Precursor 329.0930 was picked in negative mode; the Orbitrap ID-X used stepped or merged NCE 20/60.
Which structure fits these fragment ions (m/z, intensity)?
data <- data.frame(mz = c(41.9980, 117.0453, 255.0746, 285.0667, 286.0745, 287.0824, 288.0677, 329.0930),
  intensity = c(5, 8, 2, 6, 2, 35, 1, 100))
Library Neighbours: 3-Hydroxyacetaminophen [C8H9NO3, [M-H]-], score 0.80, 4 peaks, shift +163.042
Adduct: [M-H]-
Candidate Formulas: C20H14N2O3 (-0.5 ppm), C13H24Cl2O5 (+0.6 ppm), C8H14F4N8S (+1.4 ppm), C9H19FN4O6S (-2.0 ppm), C11H20ClFN2O6 (+2.7 ppm); 40 CHNOPSFCl formulas within 5 ppm
Formula: C20H14N2O3
Fragments: 287.0824 C18H11N2O2-; 285.0667 C18H9N2O2-; 117.0453 C7H5N2-; 41.9980 CNO-
Smiles: CC(=O)Nc1ccc2c(c1)C(=O)N(c1ccc3ccccc3c1)C2=O
